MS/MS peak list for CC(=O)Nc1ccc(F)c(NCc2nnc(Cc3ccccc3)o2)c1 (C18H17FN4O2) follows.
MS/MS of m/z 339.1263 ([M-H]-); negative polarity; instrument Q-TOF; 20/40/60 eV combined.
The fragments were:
>30%: 167.0626, 125.0513
5-30%: 339.1271, 179.0629, 137.0514, 116.0502
<5%: 151.0314
Collision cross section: 176.6
